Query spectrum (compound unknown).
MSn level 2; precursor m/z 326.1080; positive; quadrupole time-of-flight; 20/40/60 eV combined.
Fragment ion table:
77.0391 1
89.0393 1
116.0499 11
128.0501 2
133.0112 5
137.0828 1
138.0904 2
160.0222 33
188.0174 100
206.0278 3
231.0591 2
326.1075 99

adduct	[M+H]+
formula	C16H15N5OS
smiles	Cc1nnc2n1CCN(C(=O)c1csc(-c3ccccc3)n1)C2
name	4-{3-methyl-5H,6H,7H,8H-[1,2,4]triazolo[4,3-a]pyrazine-7-carbonyl}-2-phenyl-1,3-thiazole
